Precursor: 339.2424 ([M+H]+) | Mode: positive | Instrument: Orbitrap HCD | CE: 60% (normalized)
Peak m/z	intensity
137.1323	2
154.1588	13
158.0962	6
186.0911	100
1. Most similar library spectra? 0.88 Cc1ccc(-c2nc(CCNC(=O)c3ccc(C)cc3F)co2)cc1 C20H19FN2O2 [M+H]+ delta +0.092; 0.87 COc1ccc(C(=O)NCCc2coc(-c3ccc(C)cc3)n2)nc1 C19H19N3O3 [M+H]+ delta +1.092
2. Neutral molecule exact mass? 338.2358
3. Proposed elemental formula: C22H30N2O
4. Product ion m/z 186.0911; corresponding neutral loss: C10H19N
5. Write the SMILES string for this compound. Cc1[nH]c2c(C)cccc2c(=O)c1CN1CC2(C)CC1CC(C)(C)C2
